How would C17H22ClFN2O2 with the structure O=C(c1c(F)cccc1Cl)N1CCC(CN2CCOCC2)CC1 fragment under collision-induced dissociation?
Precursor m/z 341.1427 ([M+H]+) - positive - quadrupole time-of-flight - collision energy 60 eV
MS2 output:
156.9858 100 C7H3ClFO+
128.9907 31 C6H3ClF+
108.9844 6 C6H2Cl+
CCS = 172.1
